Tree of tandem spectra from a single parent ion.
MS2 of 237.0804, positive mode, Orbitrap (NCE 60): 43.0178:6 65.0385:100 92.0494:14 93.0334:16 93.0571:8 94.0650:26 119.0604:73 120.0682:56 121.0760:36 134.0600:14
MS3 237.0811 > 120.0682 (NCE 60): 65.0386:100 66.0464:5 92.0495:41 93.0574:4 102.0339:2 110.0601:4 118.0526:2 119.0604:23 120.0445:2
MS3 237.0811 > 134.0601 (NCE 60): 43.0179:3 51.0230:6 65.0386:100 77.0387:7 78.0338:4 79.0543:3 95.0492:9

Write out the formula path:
C10H13N4OS+ -(C3H5N2OS)-> C7H8N2+
C10H13N4OS+ -(C2H5N3S)-> C8H8NO+
Question: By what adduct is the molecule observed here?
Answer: [M+H]+
Question: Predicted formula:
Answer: C10H12N4OS
Question: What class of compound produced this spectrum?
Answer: Benzene and substituted derivatives / Anilides
Question: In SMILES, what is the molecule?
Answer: CC(=O)Nc1ccc(C=NNC(N)=S)cc1
Question: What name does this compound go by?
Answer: Thiacetazone
